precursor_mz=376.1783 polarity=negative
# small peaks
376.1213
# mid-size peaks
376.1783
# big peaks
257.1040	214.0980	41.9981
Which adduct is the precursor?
[M-H]-
Which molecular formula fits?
C21H23N5O2
Diagnostic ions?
41.9981 = cyanate
Identify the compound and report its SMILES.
C1Cc2[nH]nc(-c3cccc(NC(=O)NCCc4ccncc4C)c3)c2CO1
Instrument:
Orbitrap ID-X
Energy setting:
15% (normalized)
